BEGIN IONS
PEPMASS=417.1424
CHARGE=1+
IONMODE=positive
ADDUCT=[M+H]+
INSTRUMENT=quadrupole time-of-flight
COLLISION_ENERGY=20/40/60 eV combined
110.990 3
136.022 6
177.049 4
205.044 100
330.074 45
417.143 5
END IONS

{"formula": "C20H24N4O2S2", "smiles": "Cc1nc(C)c2c(C)c(C(=O)NCC(c3cccs3)N3CCOCC3)sc2n1"}
